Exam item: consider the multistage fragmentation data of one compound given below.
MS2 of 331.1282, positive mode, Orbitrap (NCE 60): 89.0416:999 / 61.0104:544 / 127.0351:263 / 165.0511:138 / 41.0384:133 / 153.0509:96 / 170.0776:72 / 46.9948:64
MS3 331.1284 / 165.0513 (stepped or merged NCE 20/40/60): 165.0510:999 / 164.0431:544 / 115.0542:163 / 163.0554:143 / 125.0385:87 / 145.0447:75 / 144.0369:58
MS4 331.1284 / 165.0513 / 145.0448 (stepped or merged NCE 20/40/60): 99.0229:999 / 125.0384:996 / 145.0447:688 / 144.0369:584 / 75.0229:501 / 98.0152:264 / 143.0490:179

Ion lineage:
C15H21F2N2O2S+, minus C5H14N2O2S gives C10H7F2+, minus FH gives C10H6F+
Question: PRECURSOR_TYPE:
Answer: [M+H]+
Question: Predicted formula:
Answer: C15H20F2N2O2S
Question: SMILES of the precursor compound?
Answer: C1COC(c2ccc(F)c(F)c2)C1NC(=O)NC(C)CSC
